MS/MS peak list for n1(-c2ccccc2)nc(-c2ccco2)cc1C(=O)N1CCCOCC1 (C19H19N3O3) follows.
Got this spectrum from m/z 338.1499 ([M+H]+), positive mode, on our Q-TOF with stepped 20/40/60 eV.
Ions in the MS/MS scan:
106.0290 4 / 127.0546 4 / 128.0616 3 / 129.0712 2 / 154.0658 9 / 155.0612 4 = C10H7N2+ / 179.0611 8 = C12H7N2+ / 180.0672 5 / 181.0758 4 = C12H9N2+ / 208.0629 2 = C13H8N2O+ /
237.0664 100 = C14H9N2O2+ / 338.1508 48 = C19H20N3O3+
Collision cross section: 261.4
